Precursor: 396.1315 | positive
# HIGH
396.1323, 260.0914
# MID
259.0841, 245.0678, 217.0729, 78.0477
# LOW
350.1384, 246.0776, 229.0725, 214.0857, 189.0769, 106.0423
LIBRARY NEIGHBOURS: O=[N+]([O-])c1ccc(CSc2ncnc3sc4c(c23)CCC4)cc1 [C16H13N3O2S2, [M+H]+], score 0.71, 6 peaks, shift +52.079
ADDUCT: [M+H]+
NEUTRAL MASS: 395.1230
FORMULA: C19H17N5O5
NEUTRAL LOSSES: NO2 (a nitro radical) to 350.1384
SMILES: COc1cc2c(cc1OC)n(Cc1ccc([N+](=O)[O-])cc1)c(=O)n1nc(C)nc21
INSTRUMENT: Bruker timsTOF Pro 2
COLLISION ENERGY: stepped 20/40/60 eV
CCS: 197.0
